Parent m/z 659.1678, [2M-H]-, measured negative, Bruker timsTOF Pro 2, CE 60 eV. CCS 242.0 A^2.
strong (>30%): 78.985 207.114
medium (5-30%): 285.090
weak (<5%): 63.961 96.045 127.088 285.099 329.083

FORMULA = C13H18N2O6S
NAME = 5-{[(1-methanesulfonylpiperidin-2-yl)formamido]methyl}furan-2-carboxylic acid
SMILES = CS(=O)(=O)N1CCCCC1C(=O)NCc1ccc(C(=O)O)o1
